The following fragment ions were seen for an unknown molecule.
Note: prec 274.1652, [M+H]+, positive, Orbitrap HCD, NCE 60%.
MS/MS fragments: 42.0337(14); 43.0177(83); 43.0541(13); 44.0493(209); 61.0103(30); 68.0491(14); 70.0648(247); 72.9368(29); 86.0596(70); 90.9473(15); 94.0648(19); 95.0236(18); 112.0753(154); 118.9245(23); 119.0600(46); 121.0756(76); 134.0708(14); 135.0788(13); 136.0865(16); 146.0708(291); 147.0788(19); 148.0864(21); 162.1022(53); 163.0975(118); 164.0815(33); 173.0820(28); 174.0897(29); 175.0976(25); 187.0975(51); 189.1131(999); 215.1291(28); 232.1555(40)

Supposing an [M+H]+ ion, M works out to 274.1652 - 1.0073 = 273.1579 Da.
For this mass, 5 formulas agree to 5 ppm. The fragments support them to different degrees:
C9H19F4N5 +1.0 ppm, 21%
C13H23NO5 +1.1 ppm, 29%
C14H27NS2 -2.1 ppm, 19%
C14H19N5O -3.8 ppm, 97%
C6H21ClFN9 -4.8 ppm, 12%
The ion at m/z 146.0708 discriminates the candidates: C14H19N5O gives C8H8N3+, while C13H23NO5 offers no subformula.
Of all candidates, C14H19N5O explains the product ions best (-3.8 ppm, RDBE 8).
Working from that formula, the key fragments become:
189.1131 C10H13N4+, loss of C4H7NO
146.0708 C8H8N3+, loss of C6H12N2O
112.0753 C6H10NO+, loss of C8H10N4
70.0648 C4H8N+, loss of C10H12N4O
44.0493 C2H6N+, loss of C12H14N4O
Fragment-to-structure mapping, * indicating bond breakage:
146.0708 *c1ncnc2[nH]c(C)c(C)c12
112.0753 *CCN(CC*)C(C)=O
Match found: C14H19N5O / CC(=O)N1CCN(c2ncnc3[nH]c(C)c(C)c23)CC1
